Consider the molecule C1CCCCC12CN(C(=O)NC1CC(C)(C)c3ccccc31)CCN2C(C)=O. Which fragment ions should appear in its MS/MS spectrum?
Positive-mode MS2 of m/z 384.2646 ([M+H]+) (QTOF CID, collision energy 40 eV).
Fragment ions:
ABUNDANT (30-100%):
86.0607 [C4H8NO+],145.1020 [C11H13+]
LESS ABUNDANT (5-30%):
87.0562 [C3H7N2O+],95.0860 [C7H11+],99.0561 [C4H7N2O+],117.0707 [C9H9+],129.0671 [C5H9N2O2+],180.1400 [C11H18NO+],181.1350 [C10H17N2O+],197.1660 [C11H21N2O+]
LOW ABUNDANCE (0-5%):
91.0551 [C7H7+],105.0705 [C8H9+],112.1128 [C7H14N+],130.0773 [C10H10+],143.0866 [C11H11+],164.1077 [C10H14NO+]
Ion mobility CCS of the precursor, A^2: 198.4
